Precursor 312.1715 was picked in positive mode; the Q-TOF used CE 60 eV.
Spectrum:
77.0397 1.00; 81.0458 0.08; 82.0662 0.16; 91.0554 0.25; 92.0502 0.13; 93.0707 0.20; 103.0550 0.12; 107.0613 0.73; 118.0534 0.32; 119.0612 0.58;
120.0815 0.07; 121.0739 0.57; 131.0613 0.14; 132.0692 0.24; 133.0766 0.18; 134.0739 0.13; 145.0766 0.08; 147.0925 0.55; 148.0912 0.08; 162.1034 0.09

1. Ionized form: [M+H]+
2. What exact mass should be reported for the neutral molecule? 311.1634
3. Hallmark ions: 77.0397 = phenyl
4. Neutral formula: C18H21N3O2
5. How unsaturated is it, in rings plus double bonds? 10
6. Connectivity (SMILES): O(c1ccccc1)C(C)C(=O)N1CCC(c2ccncn2)CC1
